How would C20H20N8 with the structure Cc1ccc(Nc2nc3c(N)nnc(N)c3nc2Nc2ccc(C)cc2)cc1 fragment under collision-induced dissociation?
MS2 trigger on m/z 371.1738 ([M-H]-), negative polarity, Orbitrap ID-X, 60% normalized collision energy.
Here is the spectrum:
30-100%:
106.0653 [C7H8N-],131.0604,254.1141 [C12H12N7-]
5-30%:
107.0354,196.1116,212.0925,264.0984 [C13H10N7-],371.1714 [C20H19N8-]
